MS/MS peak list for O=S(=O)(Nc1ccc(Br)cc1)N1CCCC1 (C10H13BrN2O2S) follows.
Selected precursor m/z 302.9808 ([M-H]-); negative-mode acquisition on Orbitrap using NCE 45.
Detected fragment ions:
  (168.9518, 999) <C6H4BrN->
  (78.9181, 287) <Br->
  (232.9134, 89) <C6H4BrNO2S->
  (302.9788, 26) <C10H12BrN2O2S->
  (169.9597, 22) <C6H5BrN->
